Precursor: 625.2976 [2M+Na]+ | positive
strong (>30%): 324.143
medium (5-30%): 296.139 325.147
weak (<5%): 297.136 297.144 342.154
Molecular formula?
C15H19N5O2
Which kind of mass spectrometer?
Bruker timsTOF Pro 2
CE:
20 eV
CCS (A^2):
238.7
